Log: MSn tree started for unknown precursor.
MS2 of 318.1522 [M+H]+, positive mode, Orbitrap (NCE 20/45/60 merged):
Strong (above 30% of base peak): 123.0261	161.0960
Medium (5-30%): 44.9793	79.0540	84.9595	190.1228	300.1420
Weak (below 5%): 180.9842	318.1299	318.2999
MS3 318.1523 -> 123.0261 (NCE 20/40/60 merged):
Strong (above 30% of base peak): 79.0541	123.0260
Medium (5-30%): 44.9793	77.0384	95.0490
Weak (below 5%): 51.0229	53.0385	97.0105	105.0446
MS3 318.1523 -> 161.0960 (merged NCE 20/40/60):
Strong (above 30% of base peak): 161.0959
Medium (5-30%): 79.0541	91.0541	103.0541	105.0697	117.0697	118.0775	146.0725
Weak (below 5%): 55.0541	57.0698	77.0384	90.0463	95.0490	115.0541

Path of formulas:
C18H24NO2S+ -(C11H17NO2)-> C7H7S+
C18H24NO2S+ -(C7H11NOS)-> C11H13O+
{"formula": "C18H23NO2S", "smiles": "CC(C)(C)c1ccc(C(=O)NCCC(O)c2cccs2)cc1"}
